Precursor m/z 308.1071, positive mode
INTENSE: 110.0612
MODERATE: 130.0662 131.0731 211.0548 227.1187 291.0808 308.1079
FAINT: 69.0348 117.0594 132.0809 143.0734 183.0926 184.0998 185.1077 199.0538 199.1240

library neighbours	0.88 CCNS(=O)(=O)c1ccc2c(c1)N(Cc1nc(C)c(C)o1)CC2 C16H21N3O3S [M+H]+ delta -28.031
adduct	[M+H]+
candidate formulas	C9H12F3N7O2 (-2.1 ppm), C14H17N3O3S (+2.5 ppm), C8H18N7O2PS (+5.8 ppm); 45 CHNOPSFCl formulas within 10 ppm
formula	C14H17N3O3S
fragments	291.0808 C14H15N2O3S+; 211.0548 C9H11N2O2S+; 110.0612 C6H8NO+
smiles	c1(C)oc(CN2CCc3ccc(S(N)(=O)=O)cc32)nc1C
instrument	Bruker timsTOF Pro 2
collision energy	20/40/60 eV combined
ccs	166.5
